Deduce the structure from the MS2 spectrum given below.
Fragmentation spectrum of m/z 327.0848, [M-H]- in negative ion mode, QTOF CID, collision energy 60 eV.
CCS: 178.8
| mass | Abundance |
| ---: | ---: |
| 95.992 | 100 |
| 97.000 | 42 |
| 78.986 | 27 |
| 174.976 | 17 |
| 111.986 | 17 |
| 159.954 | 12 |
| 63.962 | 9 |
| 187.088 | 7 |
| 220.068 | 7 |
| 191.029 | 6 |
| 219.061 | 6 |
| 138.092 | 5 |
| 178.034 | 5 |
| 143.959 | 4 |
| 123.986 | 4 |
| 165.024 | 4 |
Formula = C14H20N2O3S2
Smiles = CS(=O)(=O)c1ccsc1NC(=O)C1CCN(C2CC2)CC1
Name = 1-cyclopropyl-N-(3-methanesulfonylthiophen-2-yl)piperidine-4-carboxamide
